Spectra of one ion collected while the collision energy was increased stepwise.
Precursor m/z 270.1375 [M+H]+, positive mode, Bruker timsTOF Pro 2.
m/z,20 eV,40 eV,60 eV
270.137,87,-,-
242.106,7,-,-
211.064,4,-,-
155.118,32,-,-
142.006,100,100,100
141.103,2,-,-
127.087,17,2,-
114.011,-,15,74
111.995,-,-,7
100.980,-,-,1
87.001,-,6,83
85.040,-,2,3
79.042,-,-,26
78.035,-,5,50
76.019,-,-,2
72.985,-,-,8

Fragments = 155.118 C8H15N2O+; 142.006 C6H5ClNO+; 127.087 C6H11N2O+; 114.011 C5H5ClN+; 79.042 C5H5N+; 78.035 C5H4N+
Formula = C13H20ClN3O
Smiles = CCCN(C(=O)c1cc(Cl)cn1C)C1CCNC1
